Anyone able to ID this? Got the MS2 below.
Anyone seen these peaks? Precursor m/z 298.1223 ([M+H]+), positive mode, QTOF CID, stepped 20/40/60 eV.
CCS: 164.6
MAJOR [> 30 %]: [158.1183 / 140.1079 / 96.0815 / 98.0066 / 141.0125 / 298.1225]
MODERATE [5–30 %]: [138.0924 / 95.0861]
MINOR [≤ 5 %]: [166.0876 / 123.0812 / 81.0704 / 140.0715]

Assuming [M+H]+, what neutral mass results? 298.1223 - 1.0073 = 297.1150 Da.
10 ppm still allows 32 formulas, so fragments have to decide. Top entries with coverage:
C13H19N3O3S +1.0 ppm, 100%
C12H21ClFNO4 +2.4 ppm, 80%
C10H20FN3O4S -2.8 ppm, 88%
C11H21FNO5P +3.0 ppm, 86%
C11H24NO4PS -4.5 ppm, 88%
Of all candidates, C13H19N3O3S explains the product ions best (+1.0 ppm, RDBE 6).
The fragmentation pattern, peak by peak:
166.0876 C9H12NO2+, loss of C4H8N2OS
158.1183 C8H16NO2+, loss of C5H4N2OS
141.0125 C5H5N2OS+, loss of C8H15NO2
140.1079 C8H14NO+, loss of C5H6N2O2S
138.0924 C8H12NO+, loss of C5H8N2O2S
123.0812 C8H11O+, loss of C5H9N3O2S
98.0066 C4H4NS+, loss of C9H16N2O3
96.0815 C6H10N+, loss of C7H10N2O3S
95.0861 C7H11+, loss of C6H9N3O3S
Compound: O=C(O)CCC1CCCN(C(=O)NCc2cscn2)C1; Formula: C13H19N3O3S
